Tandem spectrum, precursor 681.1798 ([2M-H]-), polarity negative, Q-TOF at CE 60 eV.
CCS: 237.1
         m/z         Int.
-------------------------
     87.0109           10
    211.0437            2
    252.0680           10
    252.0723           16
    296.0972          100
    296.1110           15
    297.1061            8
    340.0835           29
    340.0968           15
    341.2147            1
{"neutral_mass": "341.0933", "formula": "C15H19NO6S", "smiles": "CC1(C)Cc2cccc(S(=O)(=O)N3CCOC(C(=O)O)C3)c2O1"}
